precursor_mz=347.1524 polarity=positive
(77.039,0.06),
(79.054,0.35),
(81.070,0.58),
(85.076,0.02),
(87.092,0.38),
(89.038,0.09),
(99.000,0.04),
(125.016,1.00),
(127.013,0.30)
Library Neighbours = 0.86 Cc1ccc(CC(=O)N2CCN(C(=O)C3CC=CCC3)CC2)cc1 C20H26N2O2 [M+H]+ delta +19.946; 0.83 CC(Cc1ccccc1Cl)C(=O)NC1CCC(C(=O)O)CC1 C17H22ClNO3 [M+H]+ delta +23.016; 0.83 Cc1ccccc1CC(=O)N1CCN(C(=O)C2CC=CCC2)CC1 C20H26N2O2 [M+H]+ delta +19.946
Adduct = [M+H]+
Neutral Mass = 346.1448
Formula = C19H23ClN2O2
Smiles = O=C(Cc1ccc(Cl)cc1)N1CCN(C(=O)C2CC=CCC2)CC1
Instrument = Bruker timsTOF Pro 2
Collision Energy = 60 eV
Ccs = 181.1
